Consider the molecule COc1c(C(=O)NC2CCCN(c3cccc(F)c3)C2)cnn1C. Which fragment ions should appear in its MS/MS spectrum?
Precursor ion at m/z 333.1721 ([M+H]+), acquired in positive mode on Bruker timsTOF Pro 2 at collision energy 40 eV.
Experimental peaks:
above 30% of base peak: 139.0507
5-30%: 124.0271 178.1030
below 5%: 123.0193
Collision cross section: 179.7
